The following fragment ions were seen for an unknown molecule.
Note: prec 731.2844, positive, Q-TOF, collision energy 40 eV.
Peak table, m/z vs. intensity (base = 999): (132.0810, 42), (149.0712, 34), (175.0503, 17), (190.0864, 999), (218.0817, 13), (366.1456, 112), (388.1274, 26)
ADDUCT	[2M+H]+
FORMULA	C20H19N3O4
SMILES	COc1ccccc1-c1noc(C2OCC(=O)N(C)C2c2ccccc2)n1
